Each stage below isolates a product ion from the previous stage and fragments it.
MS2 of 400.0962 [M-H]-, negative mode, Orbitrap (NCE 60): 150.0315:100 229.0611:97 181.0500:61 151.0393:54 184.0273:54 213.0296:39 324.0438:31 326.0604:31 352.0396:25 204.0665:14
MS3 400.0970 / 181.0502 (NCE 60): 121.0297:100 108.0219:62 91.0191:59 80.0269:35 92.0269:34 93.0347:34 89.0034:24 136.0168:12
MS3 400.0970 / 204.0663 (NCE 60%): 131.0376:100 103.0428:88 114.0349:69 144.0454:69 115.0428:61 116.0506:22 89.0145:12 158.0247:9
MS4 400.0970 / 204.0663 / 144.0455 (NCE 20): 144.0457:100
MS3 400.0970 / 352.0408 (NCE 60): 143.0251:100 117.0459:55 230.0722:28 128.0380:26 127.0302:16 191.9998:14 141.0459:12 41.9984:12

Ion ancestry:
C19H18N3O5S-, minus C2H8O gives C17H10N3O4S-
Question: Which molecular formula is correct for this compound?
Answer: C19H19N3O5S
Question: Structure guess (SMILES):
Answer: COC(=O)c1ccc(S(=O)(=O)Nc2cc(C)nn2-c2ccccc2)cc1OC
